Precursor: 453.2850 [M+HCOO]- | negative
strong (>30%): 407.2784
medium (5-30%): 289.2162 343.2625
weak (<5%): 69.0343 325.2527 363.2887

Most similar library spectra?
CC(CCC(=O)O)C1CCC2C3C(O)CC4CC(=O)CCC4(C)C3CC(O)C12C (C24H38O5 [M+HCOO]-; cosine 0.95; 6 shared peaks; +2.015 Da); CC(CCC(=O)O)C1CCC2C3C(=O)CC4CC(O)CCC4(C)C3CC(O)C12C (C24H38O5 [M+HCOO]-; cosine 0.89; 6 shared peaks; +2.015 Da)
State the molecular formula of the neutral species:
C24H40O5
To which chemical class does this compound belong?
Bile acids, alcohols and derivatives
Any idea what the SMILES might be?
CC(CCC(=O)O)C1CCC2C3C(O)CC4CC(O)CCC4(C)C3CC(O)C12C
Anyone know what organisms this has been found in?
Homo sapiens, Caenorhabditis elegans
Which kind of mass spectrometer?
Orbitrap ID-X
Collision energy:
merged NCE 15/20/60
